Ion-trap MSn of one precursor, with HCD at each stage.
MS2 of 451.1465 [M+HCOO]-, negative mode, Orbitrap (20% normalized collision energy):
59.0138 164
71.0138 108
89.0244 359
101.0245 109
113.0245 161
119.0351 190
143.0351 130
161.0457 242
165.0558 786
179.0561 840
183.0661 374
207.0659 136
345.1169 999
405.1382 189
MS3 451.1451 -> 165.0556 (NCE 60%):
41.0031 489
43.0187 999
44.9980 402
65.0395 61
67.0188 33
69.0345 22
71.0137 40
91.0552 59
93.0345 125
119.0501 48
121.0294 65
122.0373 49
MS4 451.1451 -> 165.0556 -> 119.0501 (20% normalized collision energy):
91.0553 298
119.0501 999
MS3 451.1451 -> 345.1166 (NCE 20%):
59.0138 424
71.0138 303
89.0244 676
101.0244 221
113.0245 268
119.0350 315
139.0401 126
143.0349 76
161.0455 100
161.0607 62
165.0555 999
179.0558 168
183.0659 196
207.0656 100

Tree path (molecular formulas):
C18H27O13- -(C9H18O10)-> C9H9O3- -(CH2O2)-> C8H7O-
C18H27O13- -(C3H6O4)-> C15H21O9-
Q: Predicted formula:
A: C17H26O11
Q: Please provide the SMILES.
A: CC(=O)OC1(C)CC(O)C2(O)C=COC(OC3OC(CO)C(O)C(O)C3O)C12
Q: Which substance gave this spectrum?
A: 8-O-Acetylharpagide
